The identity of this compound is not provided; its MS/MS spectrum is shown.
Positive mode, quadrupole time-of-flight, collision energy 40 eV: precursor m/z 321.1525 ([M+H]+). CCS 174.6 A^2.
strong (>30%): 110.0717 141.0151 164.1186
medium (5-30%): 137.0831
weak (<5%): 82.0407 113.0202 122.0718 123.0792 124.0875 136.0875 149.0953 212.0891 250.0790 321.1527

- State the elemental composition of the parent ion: C16H19F2N4O+
- Loss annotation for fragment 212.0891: C5H7N3
- Deduce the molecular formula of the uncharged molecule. C16H18F2N4O
- Structure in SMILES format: CC(C)C(NC(=O)c1cc(F)ccc1F)c1nnc2n1CCC2
- Compound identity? 2,5-difluoro-N-(2-methyl-1-{5H,6H,7H-pyrrolo[2,1-c][1,2,4]triazol-3-yl}propyl)benzamide
